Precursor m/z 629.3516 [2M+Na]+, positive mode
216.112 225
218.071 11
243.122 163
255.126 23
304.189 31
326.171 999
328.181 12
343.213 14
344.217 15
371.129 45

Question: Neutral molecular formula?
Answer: C14H21N7O
Question: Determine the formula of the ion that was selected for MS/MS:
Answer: C28H42N14NaO2+
Question: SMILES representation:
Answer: CC(C)c1cc(C(=O)NC(C)c2nnnn2C2CC2)nn1C
Question: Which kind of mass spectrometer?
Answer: Bruker timsTOF Pro 2
Question: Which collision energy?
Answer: 40 eV
Question: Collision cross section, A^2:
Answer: 256.8
